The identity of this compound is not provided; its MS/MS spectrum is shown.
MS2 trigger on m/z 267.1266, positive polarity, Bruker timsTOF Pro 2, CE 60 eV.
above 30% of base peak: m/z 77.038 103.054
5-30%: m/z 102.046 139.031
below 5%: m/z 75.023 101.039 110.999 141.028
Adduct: [M+H]+
Neutral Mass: 266.1186
Precursor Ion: C14H20ClN2O+
Fragments: 139.031 C8H8Cl+, 103.054 C8H7+, 102.046 C8H6+, 77.038 C6H5+
Diagnostic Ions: 77.038 = phenyl
Formula: C14H19ClN2O
Rdbe: 6
Groups: urea; benzene ring; aryl chloride
Smiles: CC(c1ccc(Cl)cc1)N(C)C(=O)NCC1CC1
